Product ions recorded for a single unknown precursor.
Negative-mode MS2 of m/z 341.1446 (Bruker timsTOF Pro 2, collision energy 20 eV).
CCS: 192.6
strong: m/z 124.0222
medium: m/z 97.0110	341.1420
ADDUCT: [M-H]-
FORMULA: C18H22N4OS
SMILES: Cc1ccc(N2CCC(NC(=O)c3scnc3C3CC3)CC2)nc1
